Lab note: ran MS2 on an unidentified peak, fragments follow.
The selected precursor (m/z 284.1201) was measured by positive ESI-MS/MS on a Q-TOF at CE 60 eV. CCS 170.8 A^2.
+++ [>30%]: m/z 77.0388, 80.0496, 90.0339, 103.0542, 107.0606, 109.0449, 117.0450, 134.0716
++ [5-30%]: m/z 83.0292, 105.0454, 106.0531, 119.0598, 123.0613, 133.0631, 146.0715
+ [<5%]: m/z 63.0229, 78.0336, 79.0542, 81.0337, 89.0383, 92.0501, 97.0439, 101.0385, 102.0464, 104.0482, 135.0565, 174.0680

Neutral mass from [M+H]+: 284.1201 - 1.0073 = 283.1128 Da.
With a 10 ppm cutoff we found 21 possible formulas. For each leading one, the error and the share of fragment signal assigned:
C13H15F2N3O2 -1.4 ppm, 100%
C16H14FN3O +2.6 ppm, 100%
C9H11F2N9 +8.0 ppm, 100%
C11H17N5O2S +8.9 ppm, 100%
Candidates C16H14FN3O and C9H11F2N9 share identical fragment coverage; final call C16H14FN3O (+2.6 ppm, RDBE 11).
The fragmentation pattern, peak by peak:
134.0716 C7H8N3+, loss of C9H7FO
117.0450 C7H5N2+, loss of C9H10FNO
109.0449 C7H6F+, loss of C9H9N3O; fluorobenzyl
103.0542 C8H7+, loss of C8H8FN3O
77.0388 C6H5+, loss of C10H10FN3O; phenyl
Annotation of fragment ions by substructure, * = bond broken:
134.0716 *Nc1cccc2cn[nH]c12
117.0450 *c1cccc2cn[nH]c12
109.0449 *Cc1ccccc1F
103.0542 *CCc1ccccc1*
Spectrum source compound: O=C(CCc1ccccc1F)Nc1cccc2cn[nH]c12, C16H14FN3O.
